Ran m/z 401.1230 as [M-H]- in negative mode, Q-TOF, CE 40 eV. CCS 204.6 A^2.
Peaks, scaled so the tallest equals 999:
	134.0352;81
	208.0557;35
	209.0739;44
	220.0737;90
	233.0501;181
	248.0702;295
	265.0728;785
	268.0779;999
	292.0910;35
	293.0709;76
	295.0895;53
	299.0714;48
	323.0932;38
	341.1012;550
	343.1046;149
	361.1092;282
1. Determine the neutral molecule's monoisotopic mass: 402.1304
2. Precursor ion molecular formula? C20H16F3N4O2-
3. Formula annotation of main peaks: 361.1092 C20H14FN4O2-; 341.1012 C18H12F3N4-; 265.0728 C14H9N4O2-
4. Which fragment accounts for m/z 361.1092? C20H14FN4O2-
5. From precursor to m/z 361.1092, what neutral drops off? F2H2
6. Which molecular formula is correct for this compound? C20H17F3N4O2
7. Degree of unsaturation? 13
8. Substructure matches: amide; benzene ring; pyrazole; aryl fluoride
9. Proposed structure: Cc1ccc(C(=O)Nc2c(C(F)F)n[nH]c2C)cc1NC(=O)c1ccccc1F
10. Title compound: N-[3-(difluoromethyl)-5-methyl-1H-pyrazol-4-yl]-3-(2-fluorobenzamido)-4-methylbenzamide
